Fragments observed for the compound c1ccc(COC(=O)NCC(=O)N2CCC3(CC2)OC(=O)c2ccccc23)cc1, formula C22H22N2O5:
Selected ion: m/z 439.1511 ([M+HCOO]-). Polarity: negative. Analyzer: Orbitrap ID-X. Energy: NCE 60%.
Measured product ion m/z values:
241.0973 | 3% C14H13N2O2-
202.0862 | 6%
158.0967 | 3%
44.9976 | 100% CHO2-
41.9980 | 8% CNO-
